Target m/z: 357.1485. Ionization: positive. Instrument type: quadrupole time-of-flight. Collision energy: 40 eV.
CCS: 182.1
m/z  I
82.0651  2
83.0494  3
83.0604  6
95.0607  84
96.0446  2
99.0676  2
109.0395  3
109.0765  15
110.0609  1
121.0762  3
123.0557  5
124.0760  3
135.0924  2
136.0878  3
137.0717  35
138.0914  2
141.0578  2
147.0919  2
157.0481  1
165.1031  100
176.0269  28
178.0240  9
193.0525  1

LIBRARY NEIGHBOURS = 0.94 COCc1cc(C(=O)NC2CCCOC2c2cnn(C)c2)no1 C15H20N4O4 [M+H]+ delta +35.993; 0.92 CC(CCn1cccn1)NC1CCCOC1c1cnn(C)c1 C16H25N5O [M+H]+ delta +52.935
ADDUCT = [M+H]+
NEUTRAL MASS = 356.1404
FORMULA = C19H21ClN4O
SMILES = n1(C)cc(C2OCCCC2NCc2cc(Cl)cc3cccnc23)cn1
NAME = (2R,3S)-N-[(6-chloroquinolin-8-yl)methyl]-2-(1-methyl-1H-pyrazol-4-yl)oxan-3-amine
